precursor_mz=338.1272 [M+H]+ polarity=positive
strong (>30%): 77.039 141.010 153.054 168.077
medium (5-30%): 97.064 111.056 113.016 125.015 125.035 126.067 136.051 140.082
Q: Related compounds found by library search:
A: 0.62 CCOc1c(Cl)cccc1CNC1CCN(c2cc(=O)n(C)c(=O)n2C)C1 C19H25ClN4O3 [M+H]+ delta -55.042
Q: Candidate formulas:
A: C11H17F2N5O5 (+0.4 ppm), C16H20ClN3O3 (+1.8 ppm), C14H25ClNO4P (-3.1 ppm), C14H19ClF3N3O (+9.0 ppm), C20H20NO2P (-9.6 ppm); 60 CHNOPSFCl formulas within 10 ppm
Q: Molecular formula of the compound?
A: C16H20ClN3O3
Q: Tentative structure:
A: n1c(C)c(NC(=O)Cc2cccc(Cl)c2OCC)c(OC)n1C
Q: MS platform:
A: Bruker timsTOF Pro 2
Q: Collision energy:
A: 60 eV
Q: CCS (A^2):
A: 176.9
